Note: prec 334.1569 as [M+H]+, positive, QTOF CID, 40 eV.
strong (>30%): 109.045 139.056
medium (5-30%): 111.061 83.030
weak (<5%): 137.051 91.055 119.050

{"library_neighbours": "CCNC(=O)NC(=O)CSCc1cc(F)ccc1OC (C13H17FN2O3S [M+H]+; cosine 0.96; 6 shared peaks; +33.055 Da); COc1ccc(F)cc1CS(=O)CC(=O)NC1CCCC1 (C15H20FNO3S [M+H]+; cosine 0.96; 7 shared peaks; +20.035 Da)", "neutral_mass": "333.1489", "formula": "C17H20FN3O3", "smiles": "COc1ccc(F)cc1CN1CCN(C(=O)c2cc(C)no2)CC1"}
